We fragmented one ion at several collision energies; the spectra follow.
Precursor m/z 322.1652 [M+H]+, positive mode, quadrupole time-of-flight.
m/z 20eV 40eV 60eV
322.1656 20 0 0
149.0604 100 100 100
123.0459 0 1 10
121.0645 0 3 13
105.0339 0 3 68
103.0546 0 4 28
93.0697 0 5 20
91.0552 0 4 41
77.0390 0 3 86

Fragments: 149.0604 C9H9O2+; 121.0645 C8H9O+; 105.0339 C7H5O+; 103.0546 C8H7+; 93.0697 C7H9+; 91.0552 C7H7+; 77.0390 C6H5+
Formula: C17H23NO5
Smiles: O=C(O)C(CNCc1cccc2c1OCCO2)C1CCOCC1
